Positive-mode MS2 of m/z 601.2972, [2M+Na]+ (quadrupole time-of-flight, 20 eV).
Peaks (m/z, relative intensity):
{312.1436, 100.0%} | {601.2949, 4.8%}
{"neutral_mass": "289.1539", "formula": "C14H19N5O2", "fragments": "312.1436 C14H19N5NaO2+"}
